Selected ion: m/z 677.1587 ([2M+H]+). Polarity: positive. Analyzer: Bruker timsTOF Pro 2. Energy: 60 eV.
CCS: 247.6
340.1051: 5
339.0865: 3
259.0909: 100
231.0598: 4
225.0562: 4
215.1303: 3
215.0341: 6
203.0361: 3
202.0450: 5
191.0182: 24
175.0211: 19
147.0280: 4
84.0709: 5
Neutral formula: C15H18N2O3S2. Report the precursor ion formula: C30H37N4O6S4+. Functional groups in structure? amide; sulfone; primary amine; benzene ring; pyrrolidine; thiophene. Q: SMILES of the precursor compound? CS(=O)(=O)Cc1c(C(=O)N2CCC(N)C2)sc2ccccc12. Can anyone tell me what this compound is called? 1-[3-(methanesulfonylmethyl)-1-benzothiophene-2-carbonyl]pyrrolidin-3-amine.
